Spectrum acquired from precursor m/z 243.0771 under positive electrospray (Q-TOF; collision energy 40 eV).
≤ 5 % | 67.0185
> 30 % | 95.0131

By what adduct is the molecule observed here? [M+H]+. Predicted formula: C13H10N2O3. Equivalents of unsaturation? 10. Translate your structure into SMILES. c1occc1-c1nc(-c2cccc(OC)c2)no1.
